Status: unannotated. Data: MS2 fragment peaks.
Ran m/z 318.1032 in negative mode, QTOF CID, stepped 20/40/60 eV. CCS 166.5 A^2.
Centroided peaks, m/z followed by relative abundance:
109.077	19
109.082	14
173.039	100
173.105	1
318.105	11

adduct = [M-H]-
formula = C14H17N5O2S
smiles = c1cc(NS(=O)(=O)c2cn(C(C)C)cn2)cc2nc(C)[nH]c12
